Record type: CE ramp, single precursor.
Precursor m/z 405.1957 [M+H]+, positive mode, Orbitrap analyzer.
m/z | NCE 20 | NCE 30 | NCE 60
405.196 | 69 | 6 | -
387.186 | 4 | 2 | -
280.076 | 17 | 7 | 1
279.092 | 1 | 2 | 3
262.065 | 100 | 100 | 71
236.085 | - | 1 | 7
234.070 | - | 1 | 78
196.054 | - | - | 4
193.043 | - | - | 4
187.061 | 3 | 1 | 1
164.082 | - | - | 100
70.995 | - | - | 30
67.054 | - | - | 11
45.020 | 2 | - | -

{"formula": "C20H28N4O3S", "smiles": "Cc1nc(-c2c(C)c(C)nn(C)c2=O)sc1C(=O)NCC(O)C1CCCCC1"}
